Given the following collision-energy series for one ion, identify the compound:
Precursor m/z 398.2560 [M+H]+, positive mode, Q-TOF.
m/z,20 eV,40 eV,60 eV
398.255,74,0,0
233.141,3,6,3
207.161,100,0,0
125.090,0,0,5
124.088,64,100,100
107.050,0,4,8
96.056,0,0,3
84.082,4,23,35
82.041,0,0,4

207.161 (C11H19N4+) rules the low-energy spectrum, and 124.088 (C6H10N3+) rules the high-energy one.
1. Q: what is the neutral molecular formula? C22H31N5O2
2. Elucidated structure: CC(C)Oc1ccccc1CNC(=O)N1CCCCC1c1nnc2n1CCCC2
